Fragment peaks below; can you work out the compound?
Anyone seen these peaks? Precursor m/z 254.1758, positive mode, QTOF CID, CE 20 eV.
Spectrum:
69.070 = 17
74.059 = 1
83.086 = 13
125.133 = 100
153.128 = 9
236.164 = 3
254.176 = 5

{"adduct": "[M+H]+", "neutral_mass": "253.1678", "formula": "C14H23NO3", "smiles": "CC1CC(C(=O)NC2CCOC2=O)CC(C)(C)C1"}
